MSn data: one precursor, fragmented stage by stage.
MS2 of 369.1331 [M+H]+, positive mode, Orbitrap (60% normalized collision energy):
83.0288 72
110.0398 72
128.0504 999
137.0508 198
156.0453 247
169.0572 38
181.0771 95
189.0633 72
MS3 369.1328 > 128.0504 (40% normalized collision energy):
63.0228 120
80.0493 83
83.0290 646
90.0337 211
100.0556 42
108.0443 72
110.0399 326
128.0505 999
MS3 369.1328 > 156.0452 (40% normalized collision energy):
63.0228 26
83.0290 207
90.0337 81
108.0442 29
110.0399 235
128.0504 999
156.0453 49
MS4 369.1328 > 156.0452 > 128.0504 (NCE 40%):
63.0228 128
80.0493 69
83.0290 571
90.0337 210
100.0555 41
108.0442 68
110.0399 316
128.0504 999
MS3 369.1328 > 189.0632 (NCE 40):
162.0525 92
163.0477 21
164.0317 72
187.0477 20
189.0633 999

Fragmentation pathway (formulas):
C17H17F4N4O+ -(C7H11F4N3)-> C10H6NO+ -(CO)-> C9H6N+
C17H17F4N4O+ -(C9H9FN2O)-> C8H8F3N2+
FORMULA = C17H16F4N4O
SMILES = Cc1cnc(C(=O)N2CCN(c3ccc(C(F)(F)F)cn3)CC2)c(F)c1
